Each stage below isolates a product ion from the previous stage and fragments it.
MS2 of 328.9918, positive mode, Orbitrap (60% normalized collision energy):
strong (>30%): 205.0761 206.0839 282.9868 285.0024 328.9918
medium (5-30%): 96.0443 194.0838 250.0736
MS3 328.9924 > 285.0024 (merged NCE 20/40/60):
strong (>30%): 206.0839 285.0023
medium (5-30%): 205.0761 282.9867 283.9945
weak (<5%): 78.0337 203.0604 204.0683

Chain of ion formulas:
C15H10BrN2O2+ -(CO2)-> C14H10BrN2+
Which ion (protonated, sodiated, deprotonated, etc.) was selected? [M+H]+. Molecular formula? C15H9BrN2O2. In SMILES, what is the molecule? O=C(O)c1cc(-c2ccccn2)nc2ccc(Br)cc12.
